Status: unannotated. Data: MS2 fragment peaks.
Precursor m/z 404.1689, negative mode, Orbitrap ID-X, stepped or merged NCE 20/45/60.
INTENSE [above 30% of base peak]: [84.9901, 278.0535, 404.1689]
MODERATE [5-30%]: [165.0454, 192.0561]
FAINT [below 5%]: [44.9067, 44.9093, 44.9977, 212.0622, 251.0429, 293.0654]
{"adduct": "[M-H]-", "neutral_mass": "405.1776", "formula": "C20H22F3N5O", "rdbe": "11", "class": "Azoles / Imidazoles", "smiles": "CN1CCC(CNc2ccc3ncc(-c4cccc(OC(F)(F)F)c4)n3n2)CC1"}
